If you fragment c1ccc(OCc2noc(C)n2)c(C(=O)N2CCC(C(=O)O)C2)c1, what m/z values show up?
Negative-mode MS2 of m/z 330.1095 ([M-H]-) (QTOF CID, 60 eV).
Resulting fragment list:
    93.035   100
    118.030   60
    136.041   34
    91.019   13
    190.090   7
    83.024   6
    190.085   5
    149.051   3
    114.057   2
CCS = 186.4
